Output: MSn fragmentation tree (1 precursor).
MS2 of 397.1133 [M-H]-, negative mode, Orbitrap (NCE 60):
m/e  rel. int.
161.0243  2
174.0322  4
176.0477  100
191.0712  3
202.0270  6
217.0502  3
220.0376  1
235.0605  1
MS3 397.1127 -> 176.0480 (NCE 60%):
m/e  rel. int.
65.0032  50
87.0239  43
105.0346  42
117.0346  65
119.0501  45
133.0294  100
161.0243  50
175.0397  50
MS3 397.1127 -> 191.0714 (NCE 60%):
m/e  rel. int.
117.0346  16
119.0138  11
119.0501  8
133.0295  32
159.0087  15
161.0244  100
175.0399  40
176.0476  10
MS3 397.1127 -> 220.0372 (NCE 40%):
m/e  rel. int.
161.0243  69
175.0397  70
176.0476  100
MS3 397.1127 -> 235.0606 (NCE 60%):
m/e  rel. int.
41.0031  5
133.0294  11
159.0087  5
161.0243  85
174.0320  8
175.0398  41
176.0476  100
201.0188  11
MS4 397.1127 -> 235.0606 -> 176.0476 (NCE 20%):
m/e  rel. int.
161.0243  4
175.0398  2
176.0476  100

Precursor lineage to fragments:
C18H21O10- -(C8H13O7)-> C10H8O3-
C18H21O10- -(C7H10O7)-> C11H11O3-
C18H21O10- -(C7H13O5)-> C11H8O5-
C18H21O10- -(C6H10O5)-> C12H11O5- -(C2H3O2)-> C10H8O3-
Question: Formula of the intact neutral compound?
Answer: C18H22O10
Question: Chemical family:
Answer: Carbohydrates and carbohydrate conjugates
Question: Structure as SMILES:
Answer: COc1c(OC2OC(CO)C(O)C(O)C2O)c(CCC(=O)O)cc2ccoc12
Question: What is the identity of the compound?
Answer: Cnidioside B
